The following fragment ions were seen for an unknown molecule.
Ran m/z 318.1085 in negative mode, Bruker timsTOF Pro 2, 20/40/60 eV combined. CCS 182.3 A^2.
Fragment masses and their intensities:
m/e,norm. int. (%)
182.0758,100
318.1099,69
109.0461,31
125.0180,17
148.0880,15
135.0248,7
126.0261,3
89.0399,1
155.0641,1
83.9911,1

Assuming [M-H]-, subtracting the adduct gives 318.1085 + 1.0073 = 319.1158 Da for the neutral.
49 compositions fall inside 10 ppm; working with C16H18FN3OS (+1.0 ppm; RDBE 9).
Product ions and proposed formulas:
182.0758 C8H12N3S-, loss of C8H5FO
135.0248 C8H4FO-, loss of C8H13N3S
125.0180 C5H5N2S-, loss of C11H12FNO
109.0461 C7H6F-, loss of C9H11N3OS
Solution: N-{5-ethyl-4H,5H,6H,7H-[1,3]thiazolo[5,4-c]pyridin-2-yl}-2-(3-fluorophenyl)acetamide (C16H18FN3OS), SMILES CCN1CCc2nc(NC(=O)Cc3cccc(F)c3)sc2C1.
